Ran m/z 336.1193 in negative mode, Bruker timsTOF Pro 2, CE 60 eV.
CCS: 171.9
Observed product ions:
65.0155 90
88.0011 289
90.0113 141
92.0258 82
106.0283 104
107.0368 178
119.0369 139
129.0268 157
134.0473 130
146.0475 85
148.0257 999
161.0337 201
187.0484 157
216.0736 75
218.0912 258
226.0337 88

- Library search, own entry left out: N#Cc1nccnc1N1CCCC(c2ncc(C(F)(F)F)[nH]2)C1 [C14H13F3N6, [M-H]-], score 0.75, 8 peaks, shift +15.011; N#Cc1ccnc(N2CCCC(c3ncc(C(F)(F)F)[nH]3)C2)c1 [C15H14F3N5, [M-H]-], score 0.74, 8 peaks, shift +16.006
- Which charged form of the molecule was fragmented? [M-H]-
- what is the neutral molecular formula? C14H14F3N7
- Key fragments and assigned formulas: 218.0912 C9H11F3N3-, 187.0484 C8H6F3N2-, 161.0337 C6H4F3N2-, 148.0257 C5H3F3N2-, 129.0268 C5H3F2N2-
- Which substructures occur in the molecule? piperidine; imidazole; trifluoromethyl
- SMILES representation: C1(c2ncc(C(F)(F)F)[nH]2)CCCN(c2cncc3nncn23)C1
